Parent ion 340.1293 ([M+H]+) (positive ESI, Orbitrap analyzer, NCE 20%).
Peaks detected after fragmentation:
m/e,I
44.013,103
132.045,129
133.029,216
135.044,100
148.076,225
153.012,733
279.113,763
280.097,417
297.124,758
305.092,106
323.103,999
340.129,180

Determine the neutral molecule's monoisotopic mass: 339.1219
PRECURSOR_FORMULA: C18H18N3O4+
Q: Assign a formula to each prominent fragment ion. 323.103 C18H15N2O4+; 305.092 C18H13N2O3+; 297.124 C17H17N2O3+; 280.097 C17H14NO3+; 279.113 C17H15N2O2+; 148.076 C9H10NO+; 133.029 C8H5O2+; 132.045 C8H6NO+
Assignment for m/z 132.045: C8H6NO+
Which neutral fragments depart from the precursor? H3N (ammonia) to 323.103; CHNO (isocyanic acid) to 297.124
Predicted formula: C18H17N3O4
Q: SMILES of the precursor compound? COc1ccc(C(CC2OC(=O)c3ccccc32)=NNC(N)=O)cc1
